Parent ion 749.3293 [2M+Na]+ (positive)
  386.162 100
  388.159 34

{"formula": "C19H26ClN3O2", "instrument": "Bruker timsTOF Pro 2", "collision_energy": "40 eV", "ccs": "259.0"}
